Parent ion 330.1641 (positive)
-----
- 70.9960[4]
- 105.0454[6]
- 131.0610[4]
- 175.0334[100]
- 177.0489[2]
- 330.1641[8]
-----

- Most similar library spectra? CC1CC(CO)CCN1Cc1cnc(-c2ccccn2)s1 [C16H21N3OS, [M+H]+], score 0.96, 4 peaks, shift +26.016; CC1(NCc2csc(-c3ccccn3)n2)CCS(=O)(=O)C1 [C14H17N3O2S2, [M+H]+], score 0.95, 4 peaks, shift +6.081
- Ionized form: [M+H]+
- Which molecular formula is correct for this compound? C18H23N3OS
- Tentative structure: CCOC1CC2(CCN(Cc3cnc(-c4ccccn4)s3)C2)C1
- MS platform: Bruker timsTOF Pro 2
- Energy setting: stepped 20/40/60 eV
- CCS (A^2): 184.9
